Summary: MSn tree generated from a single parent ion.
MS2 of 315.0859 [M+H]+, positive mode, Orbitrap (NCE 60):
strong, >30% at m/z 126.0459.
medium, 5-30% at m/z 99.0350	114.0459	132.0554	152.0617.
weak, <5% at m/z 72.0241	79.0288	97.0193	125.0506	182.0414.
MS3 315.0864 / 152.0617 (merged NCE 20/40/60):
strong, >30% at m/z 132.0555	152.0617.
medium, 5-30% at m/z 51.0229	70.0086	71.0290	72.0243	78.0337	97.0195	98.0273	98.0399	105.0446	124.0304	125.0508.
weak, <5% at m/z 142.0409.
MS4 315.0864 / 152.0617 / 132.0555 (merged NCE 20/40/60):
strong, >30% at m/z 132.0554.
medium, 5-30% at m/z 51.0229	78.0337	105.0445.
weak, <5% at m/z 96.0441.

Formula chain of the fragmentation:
C13H11F4N4O+, minus C6H4F3NO gives C7H7FN3+, minus FH gives C7H6N3+
Molecular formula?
C13H10F4N4O
Give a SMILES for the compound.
c1cc(OC2CN(c3ncncc3F)C2)cc(C(F)(F)F)n1
